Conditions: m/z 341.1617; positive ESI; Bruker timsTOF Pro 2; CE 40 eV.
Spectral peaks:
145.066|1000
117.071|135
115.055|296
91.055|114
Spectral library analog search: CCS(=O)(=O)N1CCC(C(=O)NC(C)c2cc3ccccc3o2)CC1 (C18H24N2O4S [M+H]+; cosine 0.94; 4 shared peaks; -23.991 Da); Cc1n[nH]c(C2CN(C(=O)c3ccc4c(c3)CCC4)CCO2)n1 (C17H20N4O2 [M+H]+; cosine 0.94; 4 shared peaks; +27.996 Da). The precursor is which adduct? [M+H]+. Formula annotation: C18H20N4O3. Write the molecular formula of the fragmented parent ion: C18H21N4O3+. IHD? 11. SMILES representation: O=C(NC1CC(C(=O)O)CC1n1ccnn1)c1ccc(C2CC2)cc1.
